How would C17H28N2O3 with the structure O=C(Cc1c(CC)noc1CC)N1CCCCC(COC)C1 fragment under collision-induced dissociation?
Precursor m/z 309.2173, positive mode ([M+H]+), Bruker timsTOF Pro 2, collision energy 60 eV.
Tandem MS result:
77.040 14 C6H5+
82.066 38 C5H8N+
84.081 20 C5H10N+
95.086 19 C7H11+
110.061 68 C6H8NO+
110.097 36 C7H12N+
112.113 100 C7H14N+
138.092 16 C8H12NO+
CCS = 174.0
